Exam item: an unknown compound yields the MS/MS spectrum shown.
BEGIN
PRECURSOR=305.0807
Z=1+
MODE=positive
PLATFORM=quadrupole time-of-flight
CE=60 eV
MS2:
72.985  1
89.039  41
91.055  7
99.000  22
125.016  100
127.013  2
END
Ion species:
[M+H]+
Which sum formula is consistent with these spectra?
C14H13ClN4O2
Functional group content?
methoxy; benzene ring; pyrazole; pyrimidine; aryl chloride
Which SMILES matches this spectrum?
COc1cccc(Cl)c1Cn1cnc2c(cnn2C)c1=O
